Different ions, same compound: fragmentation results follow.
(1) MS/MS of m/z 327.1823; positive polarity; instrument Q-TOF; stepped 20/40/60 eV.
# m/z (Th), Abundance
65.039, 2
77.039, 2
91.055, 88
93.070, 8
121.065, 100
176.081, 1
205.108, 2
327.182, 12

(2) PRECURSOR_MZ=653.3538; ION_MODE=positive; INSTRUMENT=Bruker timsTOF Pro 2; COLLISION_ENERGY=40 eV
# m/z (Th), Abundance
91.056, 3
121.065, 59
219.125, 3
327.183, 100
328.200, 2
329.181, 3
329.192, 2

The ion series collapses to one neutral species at 326.1750 from 327.1823 as [M+H]+, 326.1733 from 653.3538 as [2M+H]+.
- Which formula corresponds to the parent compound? C18H22N4O2
- Major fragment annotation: from the [M+H]+ precursor, 121.065 C8H9O+; 93.070 C7H9+; 91.055 C7H7+
- SMILES: COc1ccccc1CN(C)C(=O)c1ccc(N2CCCC2)nn1
- Compound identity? N-[(2-methoxyphenyl)methyl]-N-methyl-6-(pyrrolidin-1-yl)pyridazine-3-carboxamide
